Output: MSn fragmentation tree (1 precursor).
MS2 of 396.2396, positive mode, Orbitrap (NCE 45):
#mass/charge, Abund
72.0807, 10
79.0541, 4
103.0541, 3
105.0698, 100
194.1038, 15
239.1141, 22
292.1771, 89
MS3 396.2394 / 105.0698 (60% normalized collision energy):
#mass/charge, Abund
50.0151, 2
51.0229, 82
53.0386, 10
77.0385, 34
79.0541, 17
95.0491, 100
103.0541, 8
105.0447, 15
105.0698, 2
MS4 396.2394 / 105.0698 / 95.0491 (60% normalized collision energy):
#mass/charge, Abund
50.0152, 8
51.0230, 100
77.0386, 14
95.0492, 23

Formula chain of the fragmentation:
C22H30N5O2+, minus C14H21N5O2 gives C8H9+
adduct	[M+H]+
formula	C22H29N5O2
smiles	O=C(c1nnc(N2CCC3(CCOC3)C2)n1CCc1ccccc1)N1CCCC1
